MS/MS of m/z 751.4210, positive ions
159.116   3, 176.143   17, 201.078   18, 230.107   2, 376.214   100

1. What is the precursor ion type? [2M+H]+
2. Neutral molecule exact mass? 375.2059
3. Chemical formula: C22H25N5O
4. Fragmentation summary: 376.214 C22H26N5O+; 201.078 C10H9N4O+; 176.143 C12H18N+; 159.116 C12H15+
5. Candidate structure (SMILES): n1ccc(Cn2ccc(NC(=O)N3CCC(c4ccc(CC)cc4)C3)n2)cc1
6. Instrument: Bruker timsTOF Pro 2
7. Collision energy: stepped 20/40/60 eV
8. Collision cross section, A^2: 281.1
